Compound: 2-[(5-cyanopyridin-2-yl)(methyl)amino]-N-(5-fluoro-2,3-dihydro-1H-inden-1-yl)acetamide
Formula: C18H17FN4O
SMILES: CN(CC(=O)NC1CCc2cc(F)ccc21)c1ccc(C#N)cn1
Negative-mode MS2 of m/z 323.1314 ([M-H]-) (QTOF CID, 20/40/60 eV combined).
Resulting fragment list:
# Product m/z	Intensity
323.1313	100
146.0725	56
103.0304	29
172.0517	14
131.0489	11
132.0565	9
157.0283	8
148.0572	8
133.0461	4
189.0783	4
CCS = 178.0
